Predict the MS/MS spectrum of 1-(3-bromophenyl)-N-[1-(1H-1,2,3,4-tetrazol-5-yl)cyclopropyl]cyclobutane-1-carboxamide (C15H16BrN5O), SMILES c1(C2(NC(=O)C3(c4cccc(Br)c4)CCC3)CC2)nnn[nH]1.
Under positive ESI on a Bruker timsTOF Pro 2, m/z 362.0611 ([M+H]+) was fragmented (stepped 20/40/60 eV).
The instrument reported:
strong (>30%): 129.070 130.078 208.996
medium (5-30%): 102.047 115.055 128.063 180.965 362.062
